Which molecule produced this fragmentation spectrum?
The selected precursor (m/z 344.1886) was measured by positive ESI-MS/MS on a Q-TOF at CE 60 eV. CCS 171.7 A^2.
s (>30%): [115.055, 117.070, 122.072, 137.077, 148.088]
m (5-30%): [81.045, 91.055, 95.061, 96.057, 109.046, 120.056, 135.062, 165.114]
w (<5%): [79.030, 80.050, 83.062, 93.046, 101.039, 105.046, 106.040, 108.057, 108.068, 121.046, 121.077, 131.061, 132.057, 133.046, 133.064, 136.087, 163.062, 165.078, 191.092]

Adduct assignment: [M+H]+. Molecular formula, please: C18H22FN5O. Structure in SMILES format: c1ccc(N2CCN(C(=O)NC(C)c3ccc(C)c(F)c3)CC2)nn1. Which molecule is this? N-[(1R)-1-(3-fluoro-4-methylphenyl)ethyl]-4-(pyridazin-3-yl)piperazine-1-carboxamide.
